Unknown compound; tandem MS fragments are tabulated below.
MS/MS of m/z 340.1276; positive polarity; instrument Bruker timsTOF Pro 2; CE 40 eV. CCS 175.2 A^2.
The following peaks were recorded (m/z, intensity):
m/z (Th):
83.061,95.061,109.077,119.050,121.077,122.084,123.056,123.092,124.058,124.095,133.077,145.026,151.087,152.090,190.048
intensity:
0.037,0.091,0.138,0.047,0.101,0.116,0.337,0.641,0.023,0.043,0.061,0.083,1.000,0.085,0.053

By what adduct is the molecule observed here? [M+H]+
Monoisotopic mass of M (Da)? 339.1195
Parent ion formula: C16H17F3N3O2+
Base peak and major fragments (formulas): 190.048 C8H7F3NO+; 145.026 C7H4F3+; 122.084 C7H10N2+; 121.077 C7H9N2+; 109.077 C6H9N2+; 83.061 C4H7N2+
Determine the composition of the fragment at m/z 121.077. C7H9N2+
Anyone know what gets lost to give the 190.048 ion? C8H10N2O
State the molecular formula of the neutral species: C16H16F3N3O2
RDBE: 9
What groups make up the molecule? amide, benzene ring, imidazole, aryl fluoride
Please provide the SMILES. Cc1c[nH]c(C2(NC(=O)Cc3cc(F)c(F)cc3F)CCOC2)n1
